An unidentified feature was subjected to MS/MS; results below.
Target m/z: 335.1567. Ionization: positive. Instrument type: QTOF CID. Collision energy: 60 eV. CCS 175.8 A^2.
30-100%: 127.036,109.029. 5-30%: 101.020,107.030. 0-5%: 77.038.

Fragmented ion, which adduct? [M+H]+. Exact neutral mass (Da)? 334.1493. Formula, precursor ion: C18H21F2N2O2+. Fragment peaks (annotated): 127.036 C7H5F2+; 109.029 C6H5O2+; 107.030 C7H4F+. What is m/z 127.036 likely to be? C7H5F2+. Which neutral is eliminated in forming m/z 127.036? C11H16N2O2. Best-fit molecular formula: C18H20F2N2O2. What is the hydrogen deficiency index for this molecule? 9. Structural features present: amide; tertiary amine; benzene ring; piperidine; furan; aryl fluoride. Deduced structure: Cc1occc1C(=O)NC1CCN(Cc2ccc(F)c(F)c2)CC1.
